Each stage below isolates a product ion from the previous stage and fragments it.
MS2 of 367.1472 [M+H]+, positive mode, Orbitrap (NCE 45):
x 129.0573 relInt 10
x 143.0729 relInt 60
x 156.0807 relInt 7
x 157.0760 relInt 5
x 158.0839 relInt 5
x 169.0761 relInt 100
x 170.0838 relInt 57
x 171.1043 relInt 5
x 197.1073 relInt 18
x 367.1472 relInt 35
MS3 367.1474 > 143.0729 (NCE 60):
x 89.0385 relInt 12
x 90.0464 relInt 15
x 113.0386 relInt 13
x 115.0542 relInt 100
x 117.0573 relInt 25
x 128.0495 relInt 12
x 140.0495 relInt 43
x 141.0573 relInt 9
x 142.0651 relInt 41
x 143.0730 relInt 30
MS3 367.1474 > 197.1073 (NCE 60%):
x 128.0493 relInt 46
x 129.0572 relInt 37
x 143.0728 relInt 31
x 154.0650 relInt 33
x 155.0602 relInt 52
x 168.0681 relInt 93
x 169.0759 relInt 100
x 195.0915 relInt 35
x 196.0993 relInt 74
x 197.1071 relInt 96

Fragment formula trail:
C21H23N2O2S+ -(C8H10O2S)-> C13H13N2+
FORMULA: C21H22N2O2S
SMILES: Cc1ccc(S(=O)(=O)c2cnc3ccccc3c2N2CCCC2)cc1C
